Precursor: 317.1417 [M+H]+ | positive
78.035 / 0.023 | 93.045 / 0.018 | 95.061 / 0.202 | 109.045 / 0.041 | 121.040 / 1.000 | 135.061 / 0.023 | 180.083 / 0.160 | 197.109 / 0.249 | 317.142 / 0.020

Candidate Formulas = C16H17FN4O2 (+2.8 ppm), C19H24S2 (+7.8 ppm), C11H24O10 (-8.0 ppm), C14H27Cl2FO2 (-8.8 ppm); 47 CHNOPSFCl formulas within 10 ppm
Formula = C16H17FN4O2
Fragments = 197.109 C10H14FN2O+, 180.083 C10H11FNO+, 109.045 C7H6F+
Diagnostic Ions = 109.045 = fluorobenzyl
Smiles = NC(=O)C(CNC(=O)Nc1ccncc1)Cc1ccc(F)cc1
Instrument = Bruker timsTOF Pro 2
Collision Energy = 20/40/60 eV combined
Ccs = 178.5
